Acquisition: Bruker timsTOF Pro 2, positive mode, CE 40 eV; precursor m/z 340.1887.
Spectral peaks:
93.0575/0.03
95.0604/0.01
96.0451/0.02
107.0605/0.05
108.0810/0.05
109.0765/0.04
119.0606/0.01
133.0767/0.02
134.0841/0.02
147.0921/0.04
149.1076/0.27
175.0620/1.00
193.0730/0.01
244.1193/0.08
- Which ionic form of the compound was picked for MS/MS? [M+H]+
- Assigned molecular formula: C17H21N7O
- What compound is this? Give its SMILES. Cc1cc(C)n2nc(C(=O)N3CCCC3c3cn(C)nc3C)nc2n1
